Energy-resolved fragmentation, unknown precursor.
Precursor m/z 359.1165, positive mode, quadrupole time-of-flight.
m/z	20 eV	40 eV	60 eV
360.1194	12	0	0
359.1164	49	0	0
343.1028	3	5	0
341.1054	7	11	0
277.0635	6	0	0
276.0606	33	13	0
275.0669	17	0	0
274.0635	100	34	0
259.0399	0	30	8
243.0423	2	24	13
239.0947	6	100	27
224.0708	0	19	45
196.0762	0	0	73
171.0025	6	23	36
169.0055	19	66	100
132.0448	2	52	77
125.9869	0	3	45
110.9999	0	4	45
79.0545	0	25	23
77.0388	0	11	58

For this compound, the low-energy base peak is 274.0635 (C15H13ClNO2+) and the high-energy base peak is 169.0055 (C8H6ClO2+).
ADDUCT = [M+H]+
FORMULA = C19H19ClN2O3
SMILES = COc1ccc(Cl)cc1C(=O)Nc1cccc(CN2CCCC2=O)c1
